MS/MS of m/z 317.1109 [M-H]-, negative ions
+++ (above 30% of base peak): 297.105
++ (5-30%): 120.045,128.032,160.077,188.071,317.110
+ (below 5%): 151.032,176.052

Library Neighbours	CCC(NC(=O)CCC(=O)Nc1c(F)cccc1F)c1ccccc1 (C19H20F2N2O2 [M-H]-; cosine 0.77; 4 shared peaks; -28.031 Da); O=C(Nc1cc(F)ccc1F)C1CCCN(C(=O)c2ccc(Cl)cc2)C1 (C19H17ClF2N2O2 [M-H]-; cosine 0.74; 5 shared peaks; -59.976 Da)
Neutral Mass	318.1180
Formula	C17H16F2N2O2
Smiles	O=C(CCCNC(=O)c1ccccc1)Nc1c(F)cccc1F
Name	N-(2,6-difluorophenyl)-4-(phenylformamido)butanamide
Instrument	Bruker timsTOF Pro 2
Collision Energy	20 eV
Ccs	195.6
